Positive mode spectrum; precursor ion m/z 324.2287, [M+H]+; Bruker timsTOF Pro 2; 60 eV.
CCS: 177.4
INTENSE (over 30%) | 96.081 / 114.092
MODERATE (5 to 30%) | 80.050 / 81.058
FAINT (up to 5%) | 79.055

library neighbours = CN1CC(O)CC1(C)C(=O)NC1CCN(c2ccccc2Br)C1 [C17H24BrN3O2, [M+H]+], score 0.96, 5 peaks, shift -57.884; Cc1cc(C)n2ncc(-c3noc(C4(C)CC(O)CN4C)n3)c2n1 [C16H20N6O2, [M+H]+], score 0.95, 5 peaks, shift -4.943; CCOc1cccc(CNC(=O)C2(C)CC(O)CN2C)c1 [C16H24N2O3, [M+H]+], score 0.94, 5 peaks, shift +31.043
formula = C17H29N3O3
smiles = CN1CC(O)CC1(C)C(=O)N1CCCC(C(=O)NCC2CC2)C1
